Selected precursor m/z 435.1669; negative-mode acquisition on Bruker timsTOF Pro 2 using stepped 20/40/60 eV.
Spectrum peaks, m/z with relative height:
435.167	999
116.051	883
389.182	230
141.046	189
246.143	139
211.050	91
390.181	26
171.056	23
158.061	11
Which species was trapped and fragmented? [M-H]-. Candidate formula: C21H26F2N4O2S. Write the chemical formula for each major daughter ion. 389.182 C20H23F2N4O2-; 141.046 C9H5N2-; 116.051 C8H6N-. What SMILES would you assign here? CN(CC(F)F)C1CCN(C(=O)C2CSCN2C(=O)c2c[nH]c3ccccc23)CC1.
